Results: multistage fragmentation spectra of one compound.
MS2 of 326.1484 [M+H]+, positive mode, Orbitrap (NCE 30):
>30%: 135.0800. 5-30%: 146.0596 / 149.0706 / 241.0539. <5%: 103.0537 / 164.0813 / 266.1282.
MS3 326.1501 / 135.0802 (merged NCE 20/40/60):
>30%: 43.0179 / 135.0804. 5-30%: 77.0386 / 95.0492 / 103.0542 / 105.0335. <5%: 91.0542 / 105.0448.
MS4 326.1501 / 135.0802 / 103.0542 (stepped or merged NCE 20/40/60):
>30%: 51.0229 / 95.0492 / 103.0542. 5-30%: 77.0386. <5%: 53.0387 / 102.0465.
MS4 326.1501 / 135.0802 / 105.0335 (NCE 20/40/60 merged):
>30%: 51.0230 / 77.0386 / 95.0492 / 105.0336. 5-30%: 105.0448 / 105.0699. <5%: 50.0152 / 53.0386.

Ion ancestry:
C18H20N3O3+, minus C9H9N3O2 gives C9H11O+, minus CH4O gives C8H7+
C18H20N3O3+, minus C9H9N3O2 gives C9H11O+, minus C2H6 gives C7H5O+
Based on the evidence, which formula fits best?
C18H19N3O3
SMILES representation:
COC(C)(c1ccccc1)c1nc(-c2ccc(C)n(C)c2=O)no1
